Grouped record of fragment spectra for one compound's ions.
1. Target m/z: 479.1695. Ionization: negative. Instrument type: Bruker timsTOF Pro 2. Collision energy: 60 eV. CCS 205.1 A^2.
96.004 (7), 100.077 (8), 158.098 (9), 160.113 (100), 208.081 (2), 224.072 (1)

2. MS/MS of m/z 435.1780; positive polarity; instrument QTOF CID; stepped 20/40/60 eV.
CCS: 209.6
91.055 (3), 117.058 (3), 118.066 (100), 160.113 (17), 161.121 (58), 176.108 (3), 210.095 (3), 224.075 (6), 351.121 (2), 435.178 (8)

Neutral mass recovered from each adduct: 434.1713 from 479.1695 as [M+HCOO]-; 434.1707 from 435.1780 as [M+H]+.
Q: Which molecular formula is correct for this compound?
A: C22H30N2O3S2
Q: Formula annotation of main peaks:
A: from the [M+H]+ precursor, 224.075 C11H14NO2S+, 161.121 C11H15N+, 160.113 C11H14N+, 118.066 C8H8N+, 91.055 C7H7+
Q: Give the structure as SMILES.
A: CC(C)C1CN(S(=O)(=O)c2ccc(CCNC(=O)C(C)(C)C)s2)c2ccccc21
